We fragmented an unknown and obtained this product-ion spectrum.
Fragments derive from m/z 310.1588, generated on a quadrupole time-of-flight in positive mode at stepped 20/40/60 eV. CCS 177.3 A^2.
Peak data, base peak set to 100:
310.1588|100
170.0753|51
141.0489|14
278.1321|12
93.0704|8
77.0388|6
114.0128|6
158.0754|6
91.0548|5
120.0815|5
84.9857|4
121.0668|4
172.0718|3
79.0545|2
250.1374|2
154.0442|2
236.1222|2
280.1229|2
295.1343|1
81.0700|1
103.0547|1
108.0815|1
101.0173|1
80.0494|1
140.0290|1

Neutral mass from [M+H]+: 310.1588 - 1.0073 = 309.1515 Da.
26 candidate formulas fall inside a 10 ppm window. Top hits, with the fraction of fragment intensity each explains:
C15H23N3O2S +1.4 ppm, 98%
C12H24FN3O3S -2.3 ppm, 90%
C13H25FNO4P +3.2 ppm, 91%
C8H20FN9OS +6.4 ppm, 97%
C13H22F3N3S +9.3 ppm, 88%
Given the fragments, C15H23N3O2S is the most plausible formula (+1.4 ppm; RDBE 6).
Reading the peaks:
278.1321 C14H20N3OS+, loss of methanol (CH4O)
170.0753 C7H12N3S+, loss of C8H12O2
158.0754 C6H12N3S+, loss of C9H12O2
141.0489 C6H9N2S+, loss of C9H15NO2
120.0815 C8H10N+, loss of C7H14N2O2S
114.0128 C3H4N3S+, loss of C12H20O2
93.0704 C7H9+, loss of C8H15N3O2S
91.0548 C7H7+, loss of C8H17N3O2S
77.0388 C6H5+, loss of C9H19N3O2S
Name: methyl 6-(5-tert-butyl-1,3,4-thiadiazol-2-yl)-6-azaspiro[2.5]octane-1-carboxylate; Formula: C15H23N3O2S; SMILES: COC(=O)C1CC12CCN(c1nnc(C(C)(C)C)s1)CC2
